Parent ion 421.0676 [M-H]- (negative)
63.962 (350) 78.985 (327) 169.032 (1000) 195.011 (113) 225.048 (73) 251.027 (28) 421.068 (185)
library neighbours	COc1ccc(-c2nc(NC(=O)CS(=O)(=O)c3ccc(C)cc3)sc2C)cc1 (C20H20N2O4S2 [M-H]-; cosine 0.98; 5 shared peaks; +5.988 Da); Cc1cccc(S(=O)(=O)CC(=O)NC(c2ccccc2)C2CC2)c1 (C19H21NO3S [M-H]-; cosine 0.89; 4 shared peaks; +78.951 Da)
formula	C22H18N2O3S2
smiles	Cc1ccc(S(=O)(=O)CC(=O)Nc2nc(-c3ccc4ccccc4c3)cs2)cc1
instrument	Orbitrap ID-X
collision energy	stepped or merged NCE 20/30/60
